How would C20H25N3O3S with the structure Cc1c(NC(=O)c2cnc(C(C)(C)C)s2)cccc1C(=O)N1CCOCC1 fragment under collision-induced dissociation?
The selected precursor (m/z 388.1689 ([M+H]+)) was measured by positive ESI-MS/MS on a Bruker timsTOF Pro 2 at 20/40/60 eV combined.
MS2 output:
**BIG PEAKS (over 30%)** 168.0484 [C8H10NOS+]	301.1011 [C16H17N2O2S+]	388.1699 [C20H26N3O3S+]
**MID-SIZE PEAKS (5 to 30%)** 83.9906 [C3H2NS+]	140.0534 [C7H10NS+]	160.0396 [C9H6NO2+]	190.0326	218.0275	273.1057 [C15H17N2OS+]	303.0999
**SMALL PEAKS (up to 5%)** 114.0553 [C5H8NO2+]	142.0688 [C7H12NS+]
Collision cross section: 193.8
